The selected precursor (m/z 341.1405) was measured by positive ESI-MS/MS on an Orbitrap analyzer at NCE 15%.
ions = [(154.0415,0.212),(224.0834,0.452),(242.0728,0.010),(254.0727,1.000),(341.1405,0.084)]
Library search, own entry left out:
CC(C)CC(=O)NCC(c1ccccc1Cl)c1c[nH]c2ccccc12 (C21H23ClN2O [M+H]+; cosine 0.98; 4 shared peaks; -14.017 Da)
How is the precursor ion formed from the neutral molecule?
[M+H]+
Monoisotopic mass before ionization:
340.1342
Which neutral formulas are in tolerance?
C21H16N4O (+2.4 ppm), C19H21N2O2P (-2.5 ppm), C20H21ClN2O (-3.0 ppm); 31 CHNOPSFCl formulas within 5 ppm
So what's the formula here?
C20H21ClN2O
What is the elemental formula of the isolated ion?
C20H22ClN2O+
So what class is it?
Indoles
Substructures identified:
amide, benzene ring, indole, aryl chloride
Annotation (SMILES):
CC(C)C(=O)NCC(c1ccccc1Cl)c1c[nH]c2ccccc12
